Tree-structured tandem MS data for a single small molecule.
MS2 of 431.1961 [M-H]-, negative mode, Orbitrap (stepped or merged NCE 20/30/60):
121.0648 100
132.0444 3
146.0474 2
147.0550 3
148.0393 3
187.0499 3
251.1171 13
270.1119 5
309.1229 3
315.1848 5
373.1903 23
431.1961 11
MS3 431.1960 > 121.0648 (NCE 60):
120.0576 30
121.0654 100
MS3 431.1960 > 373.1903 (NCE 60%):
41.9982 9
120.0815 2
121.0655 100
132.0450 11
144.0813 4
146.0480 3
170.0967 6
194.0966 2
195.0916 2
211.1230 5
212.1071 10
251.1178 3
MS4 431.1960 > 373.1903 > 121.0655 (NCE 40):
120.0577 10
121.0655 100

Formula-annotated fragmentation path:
C26H27N2O4- -(C2H2O2)-> C24H25N2O2- -(C16H16N2O)-> C8H9O-
Formula:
C26H28N2O4
Give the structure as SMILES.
Cc1cccc(C)c1OCC(=O)Nc1cccc(NC(=O)COc2c(C)cccc2C)c1
